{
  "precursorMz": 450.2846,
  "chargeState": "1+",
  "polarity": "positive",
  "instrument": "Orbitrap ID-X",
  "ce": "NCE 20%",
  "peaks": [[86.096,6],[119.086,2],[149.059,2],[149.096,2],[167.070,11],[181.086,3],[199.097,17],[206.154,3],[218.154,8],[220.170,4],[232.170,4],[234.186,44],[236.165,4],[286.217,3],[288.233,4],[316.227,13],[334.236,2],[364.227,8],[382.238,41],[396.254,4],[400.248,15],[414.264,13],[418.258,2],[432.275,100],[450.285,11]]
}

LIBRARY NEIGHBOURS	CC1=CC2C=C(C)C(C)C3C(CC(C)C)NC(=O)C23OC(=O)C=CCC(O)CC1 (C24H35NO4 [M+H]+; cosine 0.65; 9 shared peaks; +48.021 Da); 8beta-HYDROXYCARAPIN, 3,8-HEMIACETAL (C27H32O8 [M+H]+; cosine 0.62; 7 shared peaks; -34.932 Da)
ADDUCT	[M+H]+
CANDIDATE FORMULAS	C25H39NO6 (-0.9 ppm), C23H39ClF3N3 (-2.5 ppm), C26H43NOS2 (-2.9 ppm), C16H38F3N7O2S (+3.0 ppm), C23H38F3NO4 (+4.5 ppm); 25 CHNOPSFCl formulas within 5 ppm
FORMULA	C25H39NO6
PRECURSOR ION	C25H40NO6+
NEUTRAL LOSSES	H2O (water) to 432.275
NP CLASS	Alkaloids > Pseudoalkaloids
NAME	Amiaspochalasin I
SMILES	C1(=O)NC(CC(C)C)C2C(C)C(C)=CC(C=C(C)CCC(O)C(O)C=CC(=O)OC)C12O
MAIN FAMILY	Trichocomaceae
